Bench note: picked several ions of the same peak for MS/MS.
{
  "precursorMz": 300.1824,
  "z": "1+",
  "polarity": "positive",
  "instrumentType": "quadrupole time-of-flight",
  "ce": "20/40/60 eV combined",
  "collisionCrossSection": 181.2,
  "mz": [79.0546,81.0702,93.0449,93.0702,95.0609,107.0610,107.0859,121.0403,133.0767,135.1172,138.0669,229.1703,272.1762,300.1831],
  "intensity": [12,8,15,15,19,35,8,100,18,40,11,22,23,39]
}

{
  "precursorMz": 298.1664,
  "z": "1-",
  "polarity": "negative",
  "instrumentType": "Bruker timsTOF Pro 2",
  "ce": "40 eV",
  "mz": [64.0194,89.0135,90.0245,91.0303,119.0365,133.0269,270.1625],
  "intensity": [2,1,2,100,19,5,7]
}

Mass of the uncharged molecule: 299.1751 from 300.1824 as [M+H]+, 299.1737 from 298.1664 as [M-H]-.
FORMULA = C16H21N5O
FRAGMENTS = from the [M+H]+ precursor, 135.1172 C10H15+, 107.0859 C8H11+, 93.0702 C7H9+, 81.0702 C6H9+, 79.0546 C6H7+
SMILES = O=C(NC1CCCCC12CCCC2)c1ccc2nnnn2c1
